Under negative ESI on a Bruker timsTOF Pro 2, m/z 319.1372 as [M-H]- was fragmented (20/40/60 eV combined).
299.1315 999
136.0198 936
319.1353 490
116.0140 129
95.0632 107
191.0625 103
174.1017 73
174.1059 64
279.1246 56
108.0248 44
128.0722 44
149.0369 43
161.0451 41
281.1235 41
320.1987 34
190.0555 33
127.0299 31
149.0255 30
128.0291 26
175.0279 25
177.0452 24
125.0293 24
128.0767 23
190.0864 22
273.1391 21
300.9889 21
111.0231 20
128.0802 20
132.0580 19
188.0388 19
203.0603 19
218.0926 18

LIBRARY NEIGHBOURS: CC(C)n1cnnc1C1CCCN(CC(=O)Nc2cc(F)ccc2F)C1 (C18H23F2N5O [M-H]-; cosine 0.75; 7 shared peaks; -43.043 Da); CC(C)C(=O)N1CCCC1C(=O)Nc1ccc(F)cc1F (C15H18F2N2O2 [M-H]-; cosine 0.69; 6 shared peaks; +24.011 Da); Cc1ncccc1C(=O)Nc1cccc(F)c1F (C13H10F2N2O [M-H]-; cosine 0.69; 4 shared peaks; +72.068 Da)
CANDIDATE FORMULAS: C16H18F2N4O (-1.2 ppm), C13H19F3N4O2 (-4.8 ppm), C14H23F2N2O2P (-6.4 ppm); 39 CHNOPSFCl formulas within 10 ppm
FORMULA: C16H18F2N4O
FRAGMENTS: 299.1315 C16H16FN4O-, 281.1235 C13H15F2N4O-, 279.1246 C16H15N4O-, 191.0625 C10H8FN2O-, 190.0555 C10H7FN2O-, 174.1017 C10H12N3-, 116.0140 C7H2NO-, 108.0248 C6H3FN-
NEUTRAL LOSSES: FH (hydrogen fluoride) to 299.1315
SMILES: C1CC(c2ccnn2C)N(CC(=O)Nc2ccc(F)cc2F)C1
